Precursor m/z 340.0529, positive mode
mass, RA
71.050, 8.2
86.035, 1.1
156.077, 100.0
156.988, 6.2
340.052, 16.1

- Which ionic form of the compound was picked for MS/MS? [M+H]+
- Anyone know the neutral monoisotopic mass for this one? 339.0444
- Chemical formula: C14H14ClN3O3S
- Formula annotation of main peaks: 156.988 C7H6ClS+; 156.077 C6H10N3O2+; 71.050 C4H7O+
- Suggested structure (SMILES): O=C(CSc1ccccc1Cl)Nc1nnc(C2CCCO2)o1
- Which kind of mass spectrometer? Bruker timsTOF Pro 2
- Energy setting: 20/40/60 eV combined
